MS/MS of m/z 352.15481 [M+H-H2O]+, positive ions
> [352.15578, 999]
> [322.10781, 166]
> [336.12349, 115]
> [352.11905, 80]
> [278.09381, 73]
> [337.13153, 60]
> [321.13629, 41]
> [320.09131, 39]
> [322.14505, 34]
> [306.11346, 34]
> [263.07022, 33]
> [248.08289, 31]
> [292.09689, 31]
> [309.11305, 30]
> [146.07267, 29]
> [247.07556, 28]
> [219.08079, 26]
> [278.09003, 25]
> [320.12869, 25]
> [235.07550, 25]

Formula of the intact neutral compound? C21H23NO5
Note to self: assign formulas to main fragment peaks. 337.13153 C20H19NO4+; 336.12349 C20H18NO4+; 322.10781 C19H16NO4+; 321.13629 C20H19NO3+; 278.09381 C18H14O3+
From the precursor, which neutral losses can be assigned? CH3 (a methyl radical) to 337.13153
Class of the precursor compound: Organoheterocyclic compounds > Benzazepines
Output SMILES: COc1cc2c(cc1O)C1(OC)Cc3ccc4c(c3C1N(C)CC2)OCO4
Library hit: Fumaritridine
Reported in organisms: Fumaria rostellata
Which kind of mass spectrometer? Orbitrap ID-X
Which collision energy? NCE 20/45/60 merged
